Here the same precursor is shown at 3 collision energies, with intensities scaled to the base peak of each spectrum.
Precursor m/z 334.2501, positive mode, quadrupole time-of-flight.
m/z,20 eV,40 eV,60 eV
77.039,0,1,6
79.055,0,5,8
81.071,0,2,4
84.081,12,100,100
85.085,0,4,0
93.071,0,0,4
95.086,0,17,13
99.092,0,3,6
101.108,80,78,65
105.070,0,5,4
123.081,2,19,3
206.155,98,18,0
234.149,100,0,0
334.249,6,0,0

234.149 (C14H20NO2+) dominates at low energy and 84.081 (C5H10N+) at high energy.
adduct: [M+H]+
fragments: 234.149 C14H20NO2+, 206.155 C13H20NO+, 123.081 C8H11O+, 101.108 C5H13N2+, 95.086 C7H11+, 84.081 C5H10N+
formula: C19H31N3O2
smiles: CN1CCN(C(=O)C2(NC(=O)C3CC3C3CCC3)CCCC2)CC1
name: 2-cyclobutyl-N-[1-(4-methylpiperazine-1-carbonyl)cyclopentyl]cyclopropane-1-carboxamide
